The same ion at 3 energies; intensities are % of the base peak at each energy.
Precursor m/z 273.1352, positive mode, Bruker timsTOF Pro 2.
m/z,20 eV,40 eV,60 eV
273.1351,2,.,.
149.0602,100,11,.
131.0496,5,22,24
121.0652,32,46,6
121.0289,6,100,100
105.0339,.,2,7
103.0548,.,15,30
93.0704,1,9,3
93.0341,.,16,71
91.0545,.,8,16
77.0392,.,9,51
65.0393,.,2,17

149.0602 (C9H9O2+) dominates at low energy and 121.0289 (C7H5O2+) at high energy.
ADDUCT	[M+H]+
FRAGMENTS	149.0602 C9H9O2+; 131.0496 C9H7O+; 121.0652 C8H9O+; 121.0289 C7H5O2+; 103.0548 C8H7+; 93.0341 C6H5O+; 91.0545 C7H7+; 77.0392 C6H5+
FORMULA	C14H16N4O2
SMILES	CCOc1ccccc1C(=O)N1CC(n2ccnn2)C1
